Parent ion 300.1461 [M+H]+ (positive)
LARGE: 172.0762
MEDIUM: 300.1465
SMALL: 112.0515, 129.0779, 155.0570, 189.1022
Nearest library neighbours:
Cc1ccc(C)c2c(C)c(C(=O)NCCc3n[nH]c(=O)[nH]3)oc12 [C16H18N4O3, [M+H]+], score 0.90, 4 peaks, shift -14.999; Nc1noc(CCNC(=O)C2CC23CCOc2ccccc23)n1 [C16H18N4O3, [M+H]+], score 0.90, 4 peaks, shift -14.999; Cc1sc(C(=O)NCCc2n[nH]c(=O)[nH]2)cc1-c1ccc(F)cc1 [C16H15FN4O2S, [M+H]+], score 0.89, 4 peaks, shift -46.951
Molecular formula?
C15H17N5O2
MS2 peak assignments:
172.0762 C11H10NO+; 129.0779 C4H9N4O+
How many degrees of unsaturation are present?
10
Moieties:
amide; benzene ring; indole
What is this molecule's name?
4,5-dimethyl-N-[(4-methyl-5-oxo-4,5-dihydro-1H-1,2,4-triazol-3-yl)methyl]-1H-indole-2-carboxamide
Elucidated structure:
Cc1ccc2[nH]c(C(=O)NCc3n[nH]c(=O)n3C)cc2c1C
Instrument:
Bruker timsTOF Pro 2
Which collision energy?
20 eV
Collision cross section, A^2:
180.3
